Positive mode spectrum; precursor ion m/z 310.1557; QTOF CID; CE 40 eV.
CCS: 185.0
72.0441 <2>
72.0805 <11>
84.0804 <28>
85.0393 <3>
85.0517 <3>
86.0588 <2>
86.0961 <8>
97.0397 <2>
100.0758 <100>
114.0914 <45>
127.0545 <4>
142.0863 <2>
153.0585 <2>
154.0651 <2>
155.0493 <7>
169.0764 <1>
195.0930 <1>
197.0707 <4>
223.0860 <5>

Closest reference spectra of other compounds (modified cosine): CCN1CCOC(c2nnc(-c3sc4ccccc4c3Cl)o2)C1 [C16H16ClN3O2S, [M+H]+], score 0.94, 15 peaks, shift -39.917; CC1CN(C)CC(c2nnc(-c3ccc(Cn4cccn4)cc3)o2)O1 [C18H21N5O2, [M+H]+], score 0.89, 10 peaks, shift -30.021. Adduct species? [M+H]+. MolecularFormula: C18H19N3O2. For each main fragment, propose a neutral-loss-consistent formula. 223.0860 C14H11N2O+, 197.0707 C12H9N2O+, 127.0545 C10H7+, 114.0914 C6H12NO+, 100.0758 C5H10NO+, 86.0961 C5H12N+, 84.0804 C5H10N+, 72.0805 C4H10N+. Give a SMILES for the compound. O1CCN(CC)CC1c1nnc(-c2ccc3ccccc3c2)o1.
